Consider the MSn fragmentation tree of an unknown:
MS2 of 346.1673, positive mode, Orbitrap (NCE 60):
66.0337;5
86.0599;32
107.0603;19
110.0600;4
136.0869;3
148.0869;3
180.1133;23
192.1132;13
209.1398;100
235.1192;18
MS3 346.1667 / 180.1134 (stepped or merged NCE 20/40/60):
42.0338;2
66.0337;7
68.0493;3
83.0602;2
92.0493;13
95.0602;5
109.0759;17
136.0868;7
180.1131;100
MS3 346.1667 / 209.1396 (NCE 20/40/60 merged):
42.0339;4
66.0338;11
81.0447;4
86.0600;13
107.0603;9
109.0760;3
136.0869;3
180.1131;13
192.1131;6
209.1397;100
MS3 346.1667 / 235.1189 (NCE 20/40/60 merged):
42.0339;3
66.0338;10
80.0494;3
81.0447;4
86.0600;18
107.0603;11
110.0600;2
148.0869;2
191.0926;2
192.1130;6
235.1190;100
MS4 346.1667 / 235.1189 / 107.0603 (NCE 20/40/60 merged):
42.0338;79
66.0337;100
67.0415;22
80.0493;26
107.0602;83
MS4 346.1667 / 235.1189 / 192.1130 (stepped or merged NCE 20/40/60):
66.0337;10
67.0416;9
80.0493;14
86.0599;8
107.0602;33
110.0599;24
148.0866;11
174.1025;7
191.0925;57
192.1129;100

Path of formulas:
C17H21FN5O2+, minus C8H7FN2O gives C9H14N3O+
C17H21FN5O2+, minus C7H4FNO gives C10H17N4O+
C17H21FN5O2+, minus C6H6FN gives C11H15N4O2+, minus C5H8N2O2 gives C6H7N2+
C17H21FN5O2+, minus C6H6FN gives C11H15N4O2+, minus CHNO gives C10H14N3O+
Anyone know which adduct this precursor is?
[M+H]+
Predicted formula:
C17H20FN5O2
Connectivity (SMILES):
c1cccc(NC(=O)NCc2nc(C)cc(N3CCOCC3)n2)c1F
